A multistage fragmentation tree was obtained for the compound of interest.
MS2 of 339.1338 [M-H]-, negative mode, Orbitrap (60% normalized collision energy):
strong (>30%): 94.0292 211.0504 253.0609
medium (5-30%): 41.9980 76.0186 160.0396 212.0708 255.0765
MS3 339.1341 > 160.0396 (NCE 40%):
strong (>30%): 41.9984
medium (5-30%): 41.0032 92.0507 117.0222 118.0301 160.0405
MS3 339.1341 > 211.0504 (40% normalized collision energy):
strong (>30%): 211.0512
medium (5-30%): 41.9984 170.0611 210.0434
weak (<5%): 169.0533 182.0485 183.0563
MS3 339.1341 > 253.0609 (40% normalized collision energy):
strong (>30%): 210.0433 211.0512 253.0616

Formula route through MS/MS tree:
C19H19N2O4- -(C10H13NO2)-> C9H6NO2-
C19H19N2O4- -(C7H12O2)-> C12H7N2O2-
C19H19N2O4- -(C5H10O)-> C14H9N2O3-
1. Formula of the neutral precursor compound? C19H20N2O4
2. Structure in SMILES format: CC(=O)c1cccc(NC(=O)c2ccc(OC3CCOCC3)nc2)c1
